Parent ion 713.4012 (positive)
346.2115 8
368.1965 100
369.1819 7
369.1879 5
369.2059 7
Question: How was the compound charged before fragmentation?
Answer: [2M+Na]+
Question: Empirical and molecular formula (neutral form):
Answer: C19H27N3O3
Question: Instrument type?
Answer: Bruker timsTOF Pro 2
Question: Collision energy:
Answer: 20 eV
Question: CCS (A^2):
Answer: 261.3
